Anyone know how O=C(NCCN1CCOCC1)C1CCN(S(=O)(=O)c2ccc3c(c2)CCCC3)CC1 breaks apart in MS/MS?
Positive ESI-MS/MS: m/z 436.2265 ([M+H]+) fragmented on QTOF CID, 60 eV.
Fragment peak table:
131.087 100 C10H11+
112.077 42 C6H10NO+
91.055 24 C7H7+
82.066 20 C5H8N+
195.048 17 C10H11O2S+
98.061 14 C5H8NO+
153.103 14 C8H13N2O+
154.110 13 C8H14N2O+
349.158 11 C18H25N2O3S+
139.088 10 C7H11N2O+
94.066 10 C6H8N+
159.093 10
114.092 10 C6H12NO+
129.071 9 C10H9+
116.063 9 C9H8+
109.077 7 C6H9N2+
CCS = 202.9
